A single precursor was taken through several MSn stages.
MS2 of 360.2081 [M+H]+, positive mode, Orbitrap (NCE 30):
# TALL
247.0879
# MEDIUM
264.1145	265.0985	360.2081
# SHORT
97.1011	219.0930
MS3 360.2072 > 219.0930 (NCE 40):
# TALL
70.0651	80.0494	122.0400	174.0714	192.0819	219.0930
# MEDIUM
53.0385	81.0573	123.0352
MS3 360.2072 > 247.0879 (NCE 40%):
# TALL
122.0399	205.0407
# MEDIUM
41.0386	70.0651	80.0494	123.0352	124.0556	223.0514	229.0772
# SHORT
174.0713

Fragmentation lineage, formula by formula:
C20H27FN3O2+ -(C8H15NO)-> C12H12FN2O+
C20H27FN3O2+ -(C7H15N)-> C13H12FN2O2+
{"formula": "C20H26FN3O2", "smiles": "CCCOc1cn(-c2ccc(F)cc2)nc1C(=O)NC1CCCCC1C"}
